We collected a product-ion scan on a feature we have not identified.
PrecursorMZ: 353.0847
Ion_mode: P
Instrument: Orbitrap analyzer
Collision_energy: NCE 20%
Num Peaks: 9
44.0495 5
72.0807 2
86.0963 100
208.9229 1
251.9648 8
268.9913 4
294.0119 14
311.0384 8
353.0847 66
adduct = [M+H]+
formula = C14H22Cl2N2O2S
smiles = S(=O)(=O)(c1ccc(Cl)cc1Cl)N(CCNC(C)C)C(C)C
